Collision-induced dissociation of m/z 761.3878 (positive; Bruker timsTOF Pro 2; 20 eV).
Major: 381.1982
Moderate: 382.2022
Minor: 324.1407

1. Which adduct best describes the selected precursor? [2M+H]+
2. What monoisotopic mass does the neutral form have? 380.1900
3. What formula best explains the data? C23H25FN2O2
